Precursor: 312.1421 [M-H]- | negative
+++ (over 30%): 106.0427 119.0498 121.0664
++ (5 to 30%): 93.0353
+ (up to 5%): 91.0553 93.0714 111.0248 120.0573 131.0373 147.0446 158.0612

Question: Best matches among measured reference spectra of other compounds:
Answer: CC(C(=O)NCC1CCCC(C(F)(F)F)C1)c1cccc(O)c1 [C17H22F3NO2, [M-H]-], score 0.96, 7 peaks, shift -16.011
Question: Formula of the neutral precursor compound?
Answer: C16H21F2NO3
Question: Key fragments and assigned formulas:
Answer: 121.0664 C8H9O-; 119.0498 C8H7O-; 106.0427 C7H6O-
Question: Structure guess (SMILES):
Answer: CC(C(=O)NCC1(O)CCC(F)(F)CC1)c1cccc(O)c1
Question: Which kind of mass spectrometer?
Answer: Bruker timsTOF Pro 2
Question: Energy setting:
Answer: 60 eV
Question: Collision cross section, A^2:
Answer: 167.8
